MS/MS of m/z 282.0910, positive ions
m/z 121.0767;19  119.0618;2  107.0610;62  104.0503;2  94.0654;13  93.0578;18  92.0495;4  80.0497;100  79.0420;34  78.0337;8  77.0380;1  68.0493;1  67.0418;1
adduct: [M+H]+
neutral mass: 281.0834
formula: C12H15N3O3S
fragments: 107.0610 C6H7N2+; 80.0497 C5H6N+; 79.0420 C5H5N+
smiles: c1cnccc1CN(C)S(=O)(=O)c1c(C)noc1C
instrument: Bruker timsTOF Pro 2
collision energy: 60 eV
ccs: 165.6
